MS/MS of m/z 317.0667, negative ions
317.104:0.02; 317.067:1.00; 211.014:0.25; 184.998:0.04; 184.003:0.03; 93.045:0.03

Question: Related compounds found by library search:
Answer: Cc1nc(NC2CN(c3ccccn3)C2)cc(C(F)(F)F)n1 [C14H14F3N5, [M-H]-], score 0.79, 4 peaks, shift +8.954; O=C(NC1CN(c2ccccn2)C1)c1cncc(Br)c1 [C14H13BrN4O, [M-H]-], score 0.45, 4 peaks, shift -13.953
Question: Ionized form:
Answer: [M-H]-
Question: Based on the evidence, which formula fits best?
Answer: C15H12F2N4S
Question: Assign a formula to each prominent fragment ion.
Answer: 211.014 C9H5F2N2S-, 184.998 C7H3F2N2S-
Question: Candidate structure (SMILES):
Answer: Fc1cc(F)c2nc(NC3CN(c4ccccn4)C3)sc2c1
Question: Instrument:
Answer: Orbitrap ID-X
Question: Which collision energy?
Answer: NCE 20
